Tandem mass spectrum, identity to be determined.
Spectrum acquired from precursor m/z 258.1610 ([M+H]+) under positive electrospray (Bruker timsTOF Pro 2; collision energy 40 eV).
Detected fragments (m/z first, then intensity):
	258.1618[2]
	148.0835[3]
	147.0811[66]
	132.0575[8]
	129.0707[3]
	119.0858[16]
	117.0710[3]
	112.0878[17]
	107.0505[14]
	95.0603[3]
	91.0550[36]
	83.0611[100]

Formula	C15H19N3O
Groups	secondary amine, benzene ring, imidazole
Smiles	Cn1cncc1CNC1CCCOc2ccccc21
